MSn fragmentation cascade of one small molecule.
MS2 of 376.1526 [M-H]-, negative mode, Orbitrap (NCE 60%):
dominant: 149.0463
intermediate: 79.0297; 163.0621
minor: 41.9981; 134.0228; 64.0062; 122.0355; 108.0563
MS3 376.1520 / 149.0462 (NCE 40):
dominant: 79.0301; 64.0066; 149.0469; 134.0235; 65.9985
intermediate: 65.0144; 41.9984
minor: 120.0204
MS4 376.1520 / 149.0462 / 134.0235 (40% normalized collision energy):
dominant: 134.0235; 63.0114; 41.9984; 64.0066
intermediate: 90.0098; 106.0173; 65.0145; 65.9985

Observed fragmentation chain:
C19H18N7O2-, minus C13H13N3O gives C6H5N4O-, minus CH3 gives C5H2N4O-
{"formula": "C19H19N7O2", "smiles": "Cc1cc(NC(=O)Cn2cnc3c(cnn3C)c2=O)n(Cc2ccccc2)n1"}
